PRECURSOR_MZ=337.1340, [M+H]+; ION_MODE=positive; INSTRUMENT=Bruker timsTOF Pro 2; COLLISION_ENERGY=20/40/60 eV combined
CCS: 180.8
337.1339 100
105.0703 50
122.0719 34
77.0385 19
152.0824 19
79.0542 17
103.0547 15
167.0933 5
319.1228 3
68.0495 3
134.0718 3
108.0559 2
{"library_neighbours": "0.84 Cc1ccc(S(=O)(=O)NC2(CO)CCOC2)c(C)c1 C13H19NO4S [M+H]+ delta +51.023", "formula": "C15H20N4O3S", "fragments": "122.0719 C6H8N3+; 105.0703 C8H9+; 77.0385 C6H5+", "smiles": "CCc1ccccc1S(=O)(=O)NCc1nnc(C2CCOC2)[nH]1"}
